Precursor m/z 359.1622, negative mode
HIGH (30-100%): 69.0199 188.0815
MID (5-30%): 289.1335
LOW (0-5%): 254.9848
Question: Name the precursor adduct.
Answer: [M-H]-
Question: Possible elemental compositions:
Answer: C20H20N6O (-1.1 ppm), C12H22ClFN10 (-1.9 ppm), C10H26FN6O5P (+2.3 ppm), C18H29ClO5 (-2.4 ppm), C19H33ClS2 (-4.8 ppm); 35 CHNOPSFCl formulas within 5 ppm
Question: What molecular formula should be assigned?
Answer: C20H20N6O
Question: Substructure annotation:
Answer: amide, benzene ring, indole
Question: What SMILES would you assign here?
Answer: O=C(NCCc1c[nH]c2ccccc12)C(Cn1cnnn1)c1ccccc1
Question: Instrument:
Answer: Orbitrap ID-X
Question: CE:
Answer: 20% (normalized)
